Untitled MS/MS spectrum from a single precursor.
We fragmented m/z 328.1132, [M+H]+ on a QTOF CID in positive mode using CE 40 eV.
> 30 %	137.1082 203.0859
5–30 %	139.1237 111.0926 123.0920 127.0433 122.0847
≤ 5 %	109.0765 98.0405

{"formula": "C14H18FN3O3S", "smiles": "c1(F)ccc(O)c(NS(=O)(=O)c2c(CC)nn(C)c2CC)c1", "name": "3,5-diethyl-N-(5-fluoro-2-hydroxyphenyl)-1-methyl-1H-pyrazole-4-sulfonamide"}
